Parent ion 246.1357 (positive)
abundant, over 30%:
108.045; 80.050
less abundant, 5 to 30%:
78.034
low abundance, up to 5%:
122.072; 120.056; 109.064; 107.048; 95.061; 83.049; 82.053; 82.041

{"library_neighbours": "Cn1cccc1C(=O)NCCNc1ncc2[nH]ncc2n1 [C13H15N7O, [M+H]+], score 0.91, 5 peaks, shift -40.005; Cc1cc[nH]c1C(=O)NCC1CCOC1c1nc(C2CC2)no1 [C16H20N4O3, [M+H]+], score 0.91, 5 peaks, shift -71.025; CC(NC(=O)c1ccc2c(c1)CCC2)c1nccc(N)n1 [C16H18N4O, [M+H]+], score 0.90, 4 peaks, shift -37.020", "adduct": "[M+H]+", "neutral_mass": "245.1277", "formula": "C12H15N5O", "fragments": "122.072 C6H8N3+; 108.045 C6H6NO+; 83.049 C5H7O+; 80.050 C5H6N+; 78.034 C5H4N+", "groups": "amide, pyrrolidine", "smiles": "c1cc(C(=O)N2CCCC2c2ncn[nH]2)n(C)c1", "instrument": "Bruker timsTOF Pro 2", "collision_energy": "60 eV", "ccs": "151.4"}
